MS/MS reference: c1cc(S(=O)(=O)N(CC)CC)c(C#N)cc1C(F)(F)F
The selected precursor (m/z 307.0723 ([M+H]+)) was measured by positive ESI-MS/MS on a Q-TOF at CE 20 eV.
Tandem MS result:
No.|m/e|intensity|ion
1|251.010|1.00|C8H6F3N2O2S+
2|307.073|0.88|C12H14F3N2O2S+
3|279.041|0.86|C10H10F3N2O2S+
4|72.081|0.72|C4H10N+
5|233.983|0.18|C8H3F3NO2S+
6|253.007|0.07|
7|58.066|0.03|C3H8N+
8|243.112|0.02|
Ion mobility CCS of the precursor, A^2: 157.3
